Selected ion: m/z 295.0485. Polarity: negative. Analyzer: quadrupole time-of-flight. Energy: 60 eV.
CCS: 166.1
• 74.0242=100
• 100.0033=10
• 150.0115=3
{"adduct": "[M-H]-", "candidate_formulas": "C13H13ClN2O4 (-2.1 ppm), C10H16O8S (-2.7 ppm), C10H12F3N2O3P (+6.8 ppm); 57 CHNOPSFCl formulas within 10 ppm", "formula": "C13H13ClN2O4", "fragments": "100.0033 C3H2NO3-; 74.0242 C2H4NO2-", "diagnostic_ions": "74.0242 = glycinate", "groups": "carboxylic acid; amide; lactam; benzene ring; aryl chloride", "smiles": "O=C(O)CNC(=O)C1CCN(c2cccc(Cl)c2)C1=O"}
